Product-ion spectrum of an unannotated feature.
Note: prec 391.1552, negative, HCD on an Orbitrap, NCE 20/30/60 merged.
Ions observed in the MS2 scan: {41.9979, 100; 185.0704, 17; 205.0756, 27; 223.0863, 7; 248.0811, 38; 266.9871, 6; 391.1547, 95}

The [M-H]- assignment implies a neutral mass of 391.1552 + 1.0073 = 392.1625 Da.
With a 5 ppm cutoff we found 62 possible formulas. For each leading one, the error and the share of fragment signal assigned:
C11H25N10O2PS +1.1 ppm, 97%
C15H18F2N10O -2.1 ppm, 97%
C25H20N4O -3.1 ppm, 97%
Coverage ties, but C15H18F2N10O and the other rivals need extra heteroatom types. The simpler C25H20N4O is right (-3.1 ppm; RDBE 18).
How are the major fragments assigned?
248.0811 C15H10N3O-, loss of C10H9N
205.0756 C14H9N2-, loss of C11H10N2O
185.0704 C11H9N2O-, loss of C14H10N2
41.9979 CNO-, loss of C24H19N3; cyanate
Rough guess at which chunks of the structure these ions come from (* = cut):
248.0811 *NC(=O)c1cc(-c2ccccn2)nc2ccccc12
205.0756 *c1cc(-c2ccccn2)nc2ccccc12
185.0704 *C(=O)NCCc1c[nH]c2ccccc12
Taken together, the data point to O=C(NCCc1c[nH]c2ccccc12)c1cc(-c2ccccn2)nc2ccccc12 (C25H20N4O).
Name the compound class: Quinolines and derivatives / Quinoline carboxamides
